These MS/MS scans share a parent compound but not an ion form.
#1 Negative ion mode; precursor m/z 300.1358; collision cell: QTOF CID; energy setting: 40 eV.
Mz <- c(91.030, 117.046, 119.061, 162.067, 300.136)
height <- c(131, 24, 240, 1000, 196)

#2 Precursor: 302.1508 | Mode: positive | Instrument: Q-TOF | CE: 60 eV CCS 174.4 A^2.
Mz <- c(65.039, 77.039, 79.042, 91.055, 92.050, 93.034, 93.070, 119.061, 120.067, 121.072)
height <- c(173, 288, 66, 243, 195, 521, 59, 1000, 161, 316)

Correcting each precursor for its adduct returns 301.1431 from 300.1358 as [M-H]-, 301.1435 from 302.1508 as [M+H]+.
Formula	C16H19N3O3
Fragments	from the [M+H]+ precursor, 119.061 C7H7N2+; 93.034 C6H5O+; 92.050 C6H6N+; 91.055 C7H7+; 77.039 C6H5+
Smiles	O=C(NC1C2CCC(C2)C1C(=O)O)c1ccnc(C2CC2)n1
